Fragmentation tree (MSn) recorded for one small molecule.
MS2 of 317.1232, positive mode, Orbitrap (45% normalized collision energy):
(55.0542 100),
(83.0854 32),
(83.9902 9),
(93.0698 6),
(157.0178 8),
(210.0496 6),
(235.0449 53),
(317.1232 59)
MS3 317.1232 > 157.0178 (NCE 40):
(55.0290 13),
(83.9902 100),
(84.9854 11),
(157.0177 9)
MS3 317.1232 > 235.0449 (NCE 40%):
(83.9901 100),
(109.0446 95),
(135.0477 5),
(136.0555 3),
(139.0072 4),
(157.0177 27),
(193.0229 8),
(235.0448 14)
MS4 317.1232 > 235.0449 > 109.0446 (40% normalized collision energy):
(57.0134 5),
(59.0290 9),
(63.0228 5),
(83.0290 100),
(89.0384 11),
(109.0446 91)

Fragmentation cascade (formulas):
C16H18FN4S+ -(C6H10)-> C10H8FN4S+ -(C3H2N4S)-> C7H6F+
- What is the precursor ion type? [M+H]+
- Give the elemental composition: C16H17FN4S
- Report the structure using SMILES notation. c1cc(F)ccc1Cc1nnc2sc(C3CCCCC3)nn12
